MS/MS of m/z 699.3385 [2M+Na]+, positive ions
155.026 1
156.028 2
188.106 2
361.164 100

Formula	C19H22N4O2
Fragments	361.164 C19H22N4NaO2+
Smiles	CC(=O)N1CCc2cc(C(=O)N3CCCC3Cn3cccn3)ccc21
Name	1-(5-{2-[(1H-pyrazol-1-yl)methyl]pyrrolidine-1-carbonyl}-2,3-dihydro-1H-indol-1-yl)ethan-1-one
Instrument	Bruker timsTOF Pro 2
Collision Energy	60 eV
Ccs	258.6
